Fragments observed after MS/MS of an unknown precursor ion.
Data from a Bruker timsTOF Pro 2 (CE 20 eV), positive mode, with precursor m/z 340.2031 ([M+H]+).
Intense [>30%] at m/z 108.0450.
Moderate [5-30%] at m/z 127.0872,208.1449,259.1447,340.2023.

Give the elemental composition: C20H25N3O2. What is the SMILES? Cn1cccc1C(=O)N1CCCN(C(=O)CCc2ccccc2)CC1.
